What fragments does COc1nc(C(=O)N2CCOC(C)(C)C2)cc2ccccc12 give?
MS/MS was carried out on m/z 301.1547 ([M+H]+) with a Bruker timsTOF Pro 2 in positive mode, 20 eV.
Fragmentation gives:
ABUNDANT (above 30% of base peak) at m/z 186.0554,301.1549.
LESS ABUNDANT (5-30%) at m/z 98.0974,158.0608,204.0662,229.0975,230.1061,283.1453.
CCS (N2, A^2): 170.8
